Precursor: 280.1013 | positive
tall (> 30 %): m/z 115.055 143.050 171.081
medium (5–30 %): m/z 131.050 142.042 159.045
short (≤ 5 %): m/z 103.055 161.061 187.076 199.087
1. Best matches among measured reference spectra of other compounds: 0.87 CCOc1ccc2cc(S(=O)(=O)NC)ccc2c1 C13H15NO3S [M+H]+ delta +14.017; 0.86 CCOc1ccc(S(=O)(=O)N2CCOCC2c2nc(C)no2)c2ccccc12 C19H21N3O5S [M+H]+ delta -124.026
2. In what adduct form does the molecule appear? [M+H]+
3. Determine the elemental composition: C14H17NO3S
4. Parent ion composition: C14H18NO3S+
5. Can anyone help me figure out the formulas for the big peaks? 171.081 C12H11O+; 143.050 C10H7O+; 115.055 C9H7+
6. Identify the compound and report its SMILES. CCOc1ccc2cc(S(=O)(=O)N(C)C)ccc2c1
7. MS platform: Bruker timsTOF Pro 2
8. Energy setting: 40 eV
9. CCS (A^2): 163.1
